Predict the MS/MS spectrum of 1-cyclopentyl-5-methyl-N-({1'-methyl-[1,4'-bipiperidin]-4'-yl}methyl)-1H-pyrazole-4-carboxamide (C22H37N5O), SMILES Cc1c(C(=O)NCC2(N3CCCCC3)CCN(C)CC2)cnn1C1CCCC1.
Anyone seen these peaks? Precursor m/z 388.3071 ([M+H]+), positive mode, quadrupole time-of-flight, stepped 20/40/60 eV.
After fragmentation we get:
**>30%** 303.219 [C17H27N4O+],177.104 [C10H13N2O+],109.041 [C5H5N2O+],388.308 [C22H38N5O+]
**5-30%** 260.177 [C15H22N3O+]
**<5%** 192.114 [C10H14N3O+],110.097 [C7H12N+]
